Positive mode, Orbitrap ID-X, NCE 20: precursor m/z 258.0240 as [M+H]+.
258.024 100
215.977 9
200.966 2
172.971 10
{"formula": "C9H12BrN3O", "fragments": "215.977 C6H7BrN3O+, 172.971 C5H6BrN2+", "neutral_losses": "C3H6 (propene) to 215.977", "smiles": "c1nc(N)cc(C(=O)NC(C)C)c1Br"}
